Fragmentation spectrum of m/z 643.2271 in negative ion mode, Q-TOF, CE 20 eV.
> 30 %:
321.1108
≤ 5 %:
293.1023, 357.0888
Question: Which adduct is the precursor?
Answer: [2M-H]-
Question: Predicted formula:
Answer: C16H14N6O2
Question: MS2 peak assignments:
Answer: 321.1108 C16H13N6O2-
